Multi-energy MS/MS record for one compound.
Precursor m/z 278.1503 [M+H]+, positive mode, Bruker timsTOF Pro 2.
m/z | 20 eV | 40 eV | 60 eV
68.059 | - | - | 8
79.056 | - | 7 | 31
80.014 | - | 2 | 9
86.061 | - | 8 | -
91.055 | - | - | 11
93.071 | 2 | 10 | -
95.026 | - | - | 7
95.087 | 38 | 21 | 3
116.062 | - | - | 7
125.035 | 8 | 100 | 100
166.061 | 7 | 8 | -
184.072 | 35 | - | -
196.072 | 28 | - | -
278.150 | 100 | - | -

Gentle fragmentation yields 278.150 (C14H20N3O3+) as the main ion, while stronger fragmentation makes 125.035 (C5H5N2O2+) the main ion.
Question: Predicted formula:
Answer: C14H19N3O3
Question: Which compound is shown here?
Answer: 1-({[(cyclohex-3-en-1-yl)methyl](methyl)carbamoyl}methyl)-1H-pyrazole-4-carboxylic acid
Question: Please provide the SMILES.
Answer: CN(CC1CC=CCC1)C(=O)Cn1cc(C(=O)O)cn1
